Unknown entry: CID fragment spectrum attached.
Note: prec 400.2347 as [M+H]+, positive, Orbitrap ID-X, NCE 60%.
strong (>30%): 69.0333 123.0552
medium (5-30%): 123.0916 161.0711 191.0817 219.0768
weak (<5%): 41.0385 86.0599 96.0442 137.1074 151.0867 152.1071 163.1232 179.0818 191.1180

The [M+H]+ assignment implies a neutral mass of 400.2347 - 1.0073 = 399.2274 Da.
Within 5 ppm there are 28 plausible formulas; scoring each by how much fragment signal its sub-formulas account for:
C21H29N5O3 +1.0 ppm, 100%
C18H30FN5O4 -1.9 ppm, 97%
C16H30ClN9O +3.1 ppm, 100%
C19H34N3O4P -3.2 ppm, 97%
Result: C21H29N5O3 (+1.0 ppm, RDBE 10). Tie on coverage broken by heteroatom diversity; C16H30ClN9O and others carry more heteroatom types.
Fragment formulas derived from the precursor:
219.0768 C11H11N2O3+, loss of C10H19N3
191.0817 C10H11N2O2+, loss of C11H19N3O
161.0711 C9H9N2O+, loss of C12H21N3O2
123.0916 C7H11N2+, loss of C14H19N3O3
123.0552 C6H7N2O+, loss of C15H23N3O2
69.0333 C4H5O+, loss of C17H25N5O2
Bond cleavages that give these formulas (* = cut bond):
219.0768 *C(=O)COc1ccc(NC(=O)C2CC2)cn1
191.0817 *COc1ccc(NC(=O)C2CC2)cn1
161.0711 *c1ccc(NC(=O)C2CC2)cn1
123.0916 *Cc1c(C)nn(C)c1C
Here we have N-[6-({METHYL[3-(1,3,5-TRIMETHYL-1H-PYRAZOL-4-YL)PROPYL]CARBAMOYL}METHOXY)PYRIDIN-3-YL]CYCLOPROPANECARBOXAMIDE, C21H29N5O3, whose SMILES is Cc1nn(C)c(C)c1CCCN(C)C(=O)COc1ccc(NC(=O)C2CC2)cn1.
